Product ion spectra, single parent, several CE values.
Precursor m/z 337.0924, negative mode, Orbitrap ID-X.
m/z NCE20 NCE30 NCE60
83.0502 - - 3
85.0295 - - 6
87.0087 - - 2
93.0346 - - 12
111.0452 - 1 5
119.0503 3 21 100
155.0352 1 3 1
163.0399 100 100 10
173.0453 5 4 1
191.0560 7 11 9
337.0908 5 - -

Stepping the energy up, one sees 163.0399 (C9H7O3-) lose its lead to 119.0503 (C8H7O-).
Adduct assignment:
[M-H]-
Peak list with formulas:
191.0560 C7H11O6-; 163.0399 C9H7O3-; 119.0503 C8H7O-; 93.0346 C6H5O-
Best-fit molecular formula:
C16H18O8
Class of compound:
Alcohols and polyols
Metabolite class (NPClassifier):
Shikimates and Phenylpropanoids > Phenylpropanoids (C6-C3) > Cinnamic acids and derivatives
Propose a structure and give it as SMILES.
O=C(C=Cc1ccc(O)cc1)OC1CC(O)(C(=O)O)CC(O)C1O
Q: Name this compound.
3-p-coumaroylquinic acid
Documented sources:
Prunus avium, Hypericum perforatum, among others
